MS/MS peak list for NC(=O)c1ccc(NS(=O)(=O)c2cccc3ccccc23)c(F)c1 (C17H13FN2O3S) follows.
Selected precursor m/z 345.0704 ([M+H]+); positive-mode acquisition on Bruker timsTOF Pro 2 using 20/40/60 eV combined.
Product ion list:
127.0548;100 [C10H7+] 345.0707;44 [C17H14FN2O3S+] 138.0353;37 [C7H5FNO+]
137.0277;30 154.0543;29 109.0325;23
191.0168;16 125.0515;15 [C6H6FN2+] 111.0481;12
143.0500;6 328.0438;6 [C17H11FNO3S+] 82.0212;4
